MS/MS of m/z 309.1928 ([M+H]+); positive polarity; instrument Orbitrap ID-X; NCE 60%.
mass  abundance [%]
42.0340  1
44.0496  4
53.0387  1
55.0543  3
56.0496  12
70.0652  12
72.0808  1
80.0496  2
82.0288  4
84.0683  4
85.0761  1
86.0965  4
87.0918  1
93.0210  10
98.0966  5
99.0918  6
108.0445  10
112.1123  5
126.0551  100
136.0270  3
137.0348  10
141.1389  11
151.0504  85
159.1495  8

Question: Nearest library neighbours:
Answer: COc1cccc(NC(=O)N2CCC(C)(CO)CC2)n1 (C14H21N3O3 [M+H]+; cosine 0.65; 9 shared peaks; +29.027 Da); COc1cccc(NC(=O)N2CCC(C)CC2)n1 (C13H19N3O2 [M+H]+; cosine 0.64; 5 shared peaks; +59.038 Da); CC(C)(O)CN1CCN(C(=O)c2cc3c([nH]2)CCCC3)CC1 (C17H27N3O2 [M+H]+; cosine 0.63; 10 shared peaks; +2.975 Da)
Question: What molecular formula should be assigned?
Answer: C15H24N4O3
Question: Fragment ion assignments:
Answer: 151.0504 C7H7N2O2+, 141.1389 C8H17N2+, 93.0210 C5H3NO+, 70.0652 C4H8N+, 56.0496 C3H6N+
Question: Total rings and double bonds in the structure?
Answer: 6
Question: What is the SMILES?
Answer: COc1cccc(NC(=O)N2CCN(CC(O)CC)CC2)n1
